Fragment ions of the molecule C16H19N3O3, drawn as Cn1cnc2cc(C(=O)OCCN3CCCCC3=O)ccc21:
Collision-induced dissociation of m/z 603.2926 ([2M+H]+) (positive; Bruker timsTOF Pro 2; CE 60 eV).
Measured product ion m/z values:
peak 98.097 3 (C6H12N+) / peak 126.092 100 (C7H12NO+) / peak 131.061 2 (C8H7N2+) / peak 159.056 55 (C9H7N2O+) / peak 177.067 94 (C9H9N2O2+)
Collision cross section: 240.8
